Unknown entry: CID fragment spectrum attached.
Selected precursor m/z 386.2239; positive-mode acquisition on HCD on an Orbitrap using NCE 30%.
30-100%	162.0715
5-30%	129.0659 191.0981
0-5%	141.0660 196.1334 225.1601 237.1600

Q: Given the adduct [M+H]+, what is the neutral mass? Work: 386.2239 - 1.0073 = 385.2166 Da.
Taking C22H28FN3O2 from the 26 candidates at 5 ppm (+0.2 ppm error, RDBE 10).
Can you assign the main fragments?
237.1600 C13H21N2O2+, loss of C9H8FN
225.1601 C12H21N2O2+, loss of C10H8FN
191.0981 C11H12FN2+, loss of C11H17NO2
162.0715 C10H9FN+, loss of C12H20N2O2
129.0659 C5H9N2O2+, loss of C17H20FN
Substructure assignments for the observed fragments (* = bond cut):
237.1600 *CN1CC(C(=O)NC2CCCCCC2)CC1=O
225.1601 *N1CC(C(=O)NC2CCCCCC2)CC1=O
191.0981 *CN(*)CCc1c[nH]c2ccc(F)cc12
162.0715 *CCc1c[nH]c2ccc(F)cc12
The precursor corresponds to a C22H28FN3O2 species with structure O=C(NC1CCCCCC1)C1CC(=O)N(CCc2c[nH]c3ccc(F)cc23)C1.
